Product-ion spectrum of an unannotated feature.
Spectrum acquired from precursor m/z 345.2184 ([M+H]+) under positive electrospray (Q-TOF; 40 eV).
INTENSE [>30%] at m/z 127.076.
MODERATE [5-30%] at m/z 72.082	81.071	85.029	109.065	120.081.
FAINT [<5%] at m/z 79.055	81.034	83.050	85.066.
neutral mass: 344.2100
precursor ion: C20H29N2O3+
fragments: 127.076 C7H11O2+, 120.081 C8H10N+, 85.029 C4H5O2+, 81.071 C6H9+, 72.082 C4H10N+
diagnostic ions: 120.081 = phenylalanine immonium
formula: C20H28N2O3
rdbe: 8
groups: amide; benzene ring; pyrrolidine
smiles: O=C(CCC1CCCO1)NC(Cc1ccccc1)C(=O)N1CCCC1
name: N-[1-oxo-3-phenyl-1-(pyrrolidin-1-yl)propan-2-yl]-3-(oxolan-2-yl)propanamide
